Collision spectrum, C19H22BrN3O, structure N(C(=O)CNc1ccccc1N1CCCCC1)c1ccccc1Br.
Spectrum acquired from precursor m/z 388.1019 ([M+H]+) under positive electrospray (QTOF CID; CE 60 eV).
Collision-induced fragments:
118.0533	302
119.0610	764
120.0686	268
130.0661	203
133.0769	327
145.0767	342
146.0843	313
173.1081	999
CCS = 181.3
